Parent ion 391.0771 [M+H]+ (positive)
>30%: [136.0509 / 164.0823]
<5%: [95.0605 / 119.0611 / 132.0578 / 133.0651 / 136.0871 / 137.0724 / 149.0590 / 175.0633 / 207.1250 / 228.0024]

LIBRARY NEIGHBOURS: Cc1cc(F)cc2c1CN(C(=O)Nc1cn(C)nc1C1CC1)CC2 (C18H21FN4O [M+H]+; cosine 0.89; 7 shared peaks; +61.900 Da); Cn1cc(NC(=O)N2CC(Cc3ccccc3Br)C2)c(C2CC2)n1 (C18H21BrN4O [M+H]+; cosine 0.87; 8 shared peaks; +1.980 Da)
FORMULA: C17H19BrN4O2
FRAGMENTS: 207.1250 C10H15N4O+, 164.0823 C8H10N3O+, 136.0871 C7H10N3+, 136.0509 C6H6N3O+, 119.0611 C7H7N2+
RDBE: 10
GROUPS: urea; benzene ring; pyrazole; aryl bromide
SMILES: Cn1cc(NC(=O)N2CCOc3cc(Br)ccc3C2)c(C2CC2)n1
INSTRUMENT: Bruker timsTOF Pro 2
COLLISION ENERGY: 40 eV
CCS: 185.0
